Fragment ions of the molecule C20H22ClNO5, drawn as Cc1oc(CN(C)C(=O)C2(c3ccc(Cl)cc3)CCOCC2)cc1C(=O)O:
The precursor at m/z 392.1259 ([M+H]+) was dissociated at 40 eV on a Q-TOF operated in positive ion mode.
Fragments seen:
121.0294 32 = C7H5O2+
125.0161 13 = C7H6Cl+
130.0785 2 = C10H10+
137.0163 3 = C8H6Cl+
139.0397 100 = C7H7O3+
151.0317 7 = C9H8Cl+
165.0475 15 = C10H10Cl+
167.0267 4 = C9H8ClO+
177.0480 5 = C11H10Cl+
195.0580 26 = C11H12ClO+
